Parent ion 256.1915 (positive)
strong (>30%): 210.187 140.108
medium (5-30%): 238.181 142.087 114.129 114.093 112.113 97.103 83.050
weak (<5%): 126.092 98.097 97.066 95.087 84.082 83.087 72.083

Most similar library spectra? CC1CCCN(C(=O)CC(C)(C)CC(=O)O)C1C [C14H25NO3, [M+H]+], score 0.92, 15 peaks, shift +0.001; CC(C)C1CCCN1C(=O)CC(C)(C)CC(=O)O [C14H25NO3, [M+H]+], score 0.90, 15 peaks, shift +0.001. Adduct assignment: [M+H]+. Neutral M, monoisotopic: 255.1834. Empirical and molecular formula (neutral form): C14H25NO3. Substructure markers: 84.082 = tetrahydropyridinium (piperidine type). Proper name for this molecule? 5-(2,5-dimethylpiperidin-1-yl)-3,3-dimethyl-5-oxopentanoic acid. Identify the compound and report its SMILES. CC1CCC(C)N(C(=O)CC(C)(C)CC(=O)O)C1. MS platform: Bruker timsTOF Pro 2. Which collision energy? 40 eV. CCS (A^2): 157.5.
